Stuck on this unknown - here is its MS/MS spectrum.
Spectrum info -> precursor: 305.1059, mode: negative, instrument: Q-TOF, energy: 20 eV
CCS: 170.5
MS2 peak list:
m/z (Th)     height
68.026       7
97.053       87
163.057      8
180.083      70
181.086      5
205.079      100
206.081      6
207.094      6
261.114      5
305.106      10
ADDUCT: [M-H]-
FORMULA: C14H15FN4O3
SMILES: CC(CC(=O)Nc1ncn(CC(=O)O)n1)c1ccc(F)cc1
NAME: 2-{3-[3-(4-fluorophenyl)butanamido]-1H-1,2,4-triazol-1-yl}acetic acid
